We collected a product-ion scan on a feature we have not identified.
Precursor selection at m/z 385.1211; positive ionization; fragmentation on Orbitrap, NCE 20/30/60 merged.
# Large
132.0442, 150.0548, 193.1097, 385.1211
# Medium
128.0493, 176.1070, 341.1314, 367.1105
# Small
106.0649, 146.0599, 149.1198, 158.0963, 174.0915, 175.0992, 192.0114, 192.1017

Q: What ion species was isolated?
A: [M+H]+
Q: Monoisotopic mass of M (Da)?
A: 384.1144
Q: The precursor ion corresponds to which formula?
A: C20H21N2O4S+
Q: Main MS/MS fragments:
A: 367.1105 C20H19N2O3S+; 341.1314 C19H21N2O2S+; 193.1097 C11H15NO2+; 176.1070 C11H14NO+; 150.0548 C8H8NO2+; 149.1198 C10H15N+; 132.0442 C8H6NO+; 128.0493 C9H6N+
Q: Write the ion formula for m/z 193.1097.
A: C11H15NO2+
Q: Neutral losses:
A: H2O (water) to 367.1105; CO2 (carbon dioxide) to 341.1314
Q: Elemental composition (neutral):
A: C20H20N2O4S
Q: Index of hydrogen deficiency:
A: 12
Q: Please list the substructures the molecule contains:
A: carboxylic acid, aniline nitrogen, sulfonamide, benzene ring, pyridine
Q: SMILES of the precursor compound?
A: CCCCN(c1ccccc1C(=O)O)S(=O)(=O)c1cccc2cccnc12
